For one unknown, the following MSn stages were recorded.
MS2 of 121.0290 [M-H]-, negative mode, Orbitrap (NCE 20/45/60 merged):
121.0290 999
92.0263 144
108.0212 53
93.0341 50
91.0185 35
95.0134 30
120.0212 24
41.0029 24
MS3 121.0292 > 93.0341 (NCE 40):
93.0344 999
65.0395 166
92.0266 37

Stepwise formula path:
C7H5O2- -(CO)-> C6H5O-
Molecular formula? C7H6O2
Predicted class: Organic oxygen compounds > Organooxygen compounds > Carbonyl compounds
Structure, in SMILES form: O=Cc1ccc(O)cc1
What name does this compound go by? 4-hydroxybenzaldehyde
